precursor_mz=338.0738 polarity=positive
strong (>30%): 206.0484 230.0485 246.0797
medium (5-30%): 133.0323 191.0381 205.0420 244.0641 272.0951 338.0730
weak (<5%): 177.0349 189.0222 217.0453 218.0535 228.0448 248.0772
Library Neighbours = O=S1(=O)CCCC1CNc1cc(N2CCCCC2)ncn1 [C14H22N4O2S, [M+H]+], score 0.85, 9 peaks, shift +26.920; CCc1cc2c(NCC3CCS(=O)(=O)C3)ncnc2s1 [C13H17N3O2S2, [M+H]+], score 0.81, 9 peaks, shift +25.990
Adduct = [M+H]+
Candidate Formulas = C10H19ClF2NO5P (+2.3 ppm), C15H16ClN3O2S (+4.0 ppm), C17H14ClF2NO2 (-4.7 ppm), C10H17Cl2N7S (+6.5 ppm), C11H12N7O4P (-6.9 ppm); 96 CHNOPSFCl formulas within 10 ppm
Formula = C15H16ClN3O2S
Fragments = 246.0797 C13H13ClN3+, 230.0485 C12H9ClN3+, 206.0484 C10H9ClN3+
Smiles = O=S1(=O)CCCC1CNc1ccc(-c2ccccc2Cl)nn1
Instrument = Bruker timsTOF Pro 2
Collision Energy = 40 eV
Ccs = 177.7
